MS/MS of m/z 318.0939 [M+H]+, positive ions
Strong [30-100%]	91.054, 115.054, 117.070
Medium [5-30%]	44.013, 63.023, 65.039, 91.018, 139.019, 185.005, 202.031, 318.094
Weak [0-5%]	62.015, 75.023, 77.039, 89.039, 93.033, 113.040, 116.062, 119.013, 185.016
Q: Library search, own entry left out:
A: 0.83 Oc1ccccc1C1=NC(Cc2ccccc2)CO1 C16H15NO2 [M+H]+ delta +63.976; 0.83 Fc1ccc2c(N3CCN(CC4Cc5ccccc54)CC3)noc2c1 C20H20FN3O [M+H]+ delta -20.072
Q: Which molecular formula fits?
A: C17H13F2NO3
Q: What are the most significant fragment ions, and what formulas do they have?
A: 202.031 C8H6F2NO3+; 185.005 C8H3F2O3+; 117.070 C9H9+; 115.054 C9H7+; 91.054 C7H7+; 91.018 C6H3O+; 65.039 C5H5+; 44.013 CH2NO+
Q: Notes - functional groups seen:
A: amide; benzene ring
Q: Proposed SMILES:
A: O=C(NC1Cc2ccccc2C1)c1ccc2c(c1)OC(F)(F)O2
Q: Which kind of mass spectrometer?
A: Orbitrap ID-X, MSn scans merged into one pseudo-MS2
Q: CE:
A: merged NCE 20/30/40/60
